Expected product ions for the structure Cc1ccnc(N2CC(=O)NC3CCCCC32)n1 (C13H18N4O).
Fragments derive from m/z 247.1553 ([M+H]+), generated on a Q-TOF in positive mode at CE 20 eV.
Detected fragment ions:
<peaks>
219.1608 100 (C12H19N4+)
247.1557 58 (C13H19N4O+)
190.1343 23 (C11H16N3+)
122.0718 5 (C6H8N3+)
98.0970 5 (C6H12N+)
202.1344 5 (C12H16N3+)
110.0970 4 (C7H12N+)
150.0666 3 (C7H8N3O+)
110.0717 3 (C5H8N3+)
</peaks>
